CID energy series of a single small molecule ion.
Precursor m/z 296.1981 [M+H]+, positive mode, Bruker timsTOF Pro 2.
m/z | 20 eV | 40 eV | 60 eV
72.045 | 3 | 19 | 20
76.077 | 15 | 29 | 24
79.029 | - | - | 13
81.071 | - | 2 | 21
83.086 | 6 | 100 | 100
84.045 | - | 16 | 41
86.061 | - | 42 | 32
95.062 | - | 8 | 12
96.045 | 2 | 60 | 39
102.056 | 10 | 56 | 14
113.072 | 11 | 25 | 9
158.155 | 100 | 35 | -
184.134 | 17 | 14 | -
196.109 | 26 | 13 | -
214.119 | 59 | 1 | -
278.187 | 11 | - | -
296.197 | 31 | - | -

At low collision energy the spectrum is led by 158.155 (C9H20NO+); at high energy, 83.086 (C6H11+) takes over.
Q: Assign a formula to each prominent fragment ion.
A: 278.187 C15H24N3O2+; 214.119 C9H16N3O3+; 196.109 C9H14N3O2+; 184.134 C10H18NO2+; 158.155 C9H20NO+; 113.072 C5H9N2O+; 102.056 C4H8NO2+; 96.045 C5H6NO+
Q: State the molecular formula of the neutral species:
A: C15H25N3O3
Q: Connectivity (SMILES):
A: Cc1noc(C)c1NC(=O)N(CC(C)O)C1CCCCC1
Q: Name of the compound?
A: 1-cyclohexyl-3-(3,5-dimethyl-1,2-oxazol-4-yl)-1-(2-hydroxypropyl)urea
